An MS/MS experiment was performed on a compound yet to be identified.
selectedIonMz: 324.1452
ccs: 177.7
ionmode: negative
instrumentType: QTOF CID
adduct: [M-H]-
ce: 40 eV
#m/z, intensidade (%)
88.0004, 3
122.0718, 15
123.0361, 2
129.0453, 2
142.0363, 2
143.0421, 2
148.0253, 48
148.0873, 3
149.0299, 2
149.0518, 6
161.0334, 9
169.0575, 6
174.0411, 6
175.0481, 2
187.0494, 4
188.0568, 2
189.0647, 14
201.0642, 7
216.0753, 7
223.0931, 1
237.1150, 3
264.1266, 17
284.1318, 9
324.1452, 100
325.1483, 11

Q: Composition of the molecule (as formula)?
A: C15H18F3N5
Q: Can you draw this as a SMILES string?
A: Cc1cnc(C)c(N2CCCC(c3ncc(C(F)(F)F)[nH]3)C2)n1
